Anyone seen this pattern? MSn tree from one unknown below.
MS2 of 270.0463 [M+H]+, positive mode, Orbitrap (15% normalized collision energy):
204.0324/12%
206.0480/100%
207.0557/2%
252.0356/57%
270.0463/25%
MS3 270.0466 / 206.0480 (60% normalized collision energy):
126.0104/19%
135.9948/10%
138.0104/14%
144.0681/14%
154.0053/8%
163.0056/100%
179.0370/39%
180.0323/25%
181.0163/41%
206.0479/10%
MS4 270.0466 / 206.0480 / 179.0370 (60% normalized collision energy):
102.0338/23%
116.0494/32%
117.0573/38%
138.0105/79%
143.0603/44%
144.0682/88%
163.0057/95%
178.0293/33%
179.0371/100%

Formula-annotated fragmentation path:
C11H13ClN3OS+, minus CH4OS gives C10H9ClN3+, minus CHN gives C9H8ClN2+
{"formula": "C11H12ClN3OS", "smiles": "C[S+]([O-])CCNc1ccc2cc(Cl)cnc2n1"}
